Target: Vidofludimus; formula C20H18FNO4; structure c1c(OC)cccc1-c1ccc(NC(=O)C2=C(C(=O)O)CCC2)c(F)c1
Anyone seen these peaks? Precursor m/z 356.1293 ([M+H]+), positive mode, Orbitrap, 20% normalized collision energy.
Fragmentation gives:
high, 30-100%: m/z 218.0982,139.0392
mid, 5-30%: m/z 338.1195
low, 0-5%: m/z 157.0499
